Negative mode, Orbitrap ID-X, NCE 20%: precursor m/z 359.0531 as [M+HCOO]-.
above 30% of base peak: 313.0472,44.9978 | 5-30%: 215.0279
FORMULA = C16H14N2OS2
SMILES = Cc1ccc(C(=O)NCc2cncc(-c3cccs3)c2)s1
